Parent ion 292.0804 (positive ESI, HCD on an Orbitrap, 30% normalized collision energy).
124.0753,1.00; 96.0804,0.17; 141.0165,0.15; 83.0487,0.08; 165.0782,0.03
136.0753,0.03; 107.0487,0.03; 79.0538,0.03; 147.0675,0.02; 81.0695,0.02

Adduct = [M+H-H2O]+
Candidate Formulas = C7H18ClF2N5O2S (-0.3 ppm), C9H15F4NO6 (+0.4 ppm), C15H16FNO3S (+0.6 ppm); 24 CHNOPSFCl formulas within 5 ppm
Formula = C15H16FNO3S
Fragments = 141.0165 C7H6FS+; 124.0753 C7H10NO+; 96.0804 C6H10N+; 83.0487 C5H7O+
Smiles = C(NC(=O)CSc1ccc(F)cc1)C(C)(O)c1ccco1
